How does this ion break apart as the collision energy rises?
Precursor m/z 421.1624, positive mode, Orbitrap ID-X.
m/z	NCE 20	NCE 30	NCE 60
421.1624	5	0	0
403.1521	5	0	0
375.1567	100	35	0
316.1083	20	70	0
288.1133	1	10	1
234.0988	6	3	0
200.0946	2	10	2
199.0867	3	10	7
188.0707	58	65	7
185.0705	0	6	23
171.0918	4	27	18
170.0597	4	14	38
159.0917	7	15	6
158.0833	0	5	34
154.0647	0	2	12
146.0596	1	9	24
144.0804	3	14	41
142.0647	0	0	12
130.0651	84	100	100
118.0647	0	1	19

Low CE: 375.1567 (C20H19N6O2+) most intense. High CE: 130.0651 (C9H8N+) most intense.
How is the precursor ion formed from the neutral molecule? [M+H]+
For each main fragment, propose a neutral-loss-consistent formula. 375.1567 C20H19N6O2+, 200.0946 C12H12N2O+, 188.0707 C11H10NO2+, 185.0705 C11H9N2O+, 171.0918 C11H11N2+, 170.0597 C11H8NO+, 159.0917 C10H11N2+, 158.0833 C10H10N2+
Empirical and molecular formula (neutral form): C21H20N6O4
Putative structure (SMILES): Cn1nnc(-c2ccc(OCC(=O)NC(Cc3c[nH]c4ccccc34)C(=O)O)cc2)n1
